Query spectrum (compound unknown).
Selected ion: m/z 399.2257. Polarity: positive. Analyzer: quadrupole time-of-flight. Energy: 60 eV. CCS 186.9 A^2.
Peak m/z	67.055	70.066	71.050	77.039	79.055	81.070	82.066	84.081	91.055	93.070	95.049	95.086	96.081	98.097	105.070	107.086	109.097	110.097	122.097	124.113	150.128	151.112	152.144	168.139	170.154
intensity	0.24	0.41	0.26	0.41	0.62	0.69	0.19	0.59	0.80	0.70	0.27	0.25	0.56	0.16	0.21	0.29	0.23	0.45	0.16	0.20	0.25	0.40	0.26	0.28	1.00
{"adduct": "[M+H]+", "formula": "C21H29F3N2O2", "name": "N-(2-benzyl-3,3,3-trifluoropropyl)-3-(oxan-2-yl)piperidine-1-carboxamide", "smiles": "O=C(NCC(Cc1ccccc1)C(F)(F)F)N1CCCC(C2CCCCO2)C1"}
